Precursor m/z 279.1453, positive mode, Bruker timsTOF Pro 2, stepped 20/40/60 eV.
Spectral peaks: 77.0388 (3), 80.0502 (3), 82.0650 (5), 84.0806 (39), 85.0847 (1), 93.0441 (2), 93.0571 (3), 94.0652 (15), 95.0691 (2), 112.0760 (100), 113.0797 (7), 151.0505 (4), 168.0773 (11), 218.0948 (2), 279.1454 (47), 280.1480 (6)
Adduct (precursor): [M+H]+. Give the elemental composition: C13H18N4O3. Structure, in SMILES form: COc1ncc(NC(=O)C2CCNCC2)cc1C(N)=O.
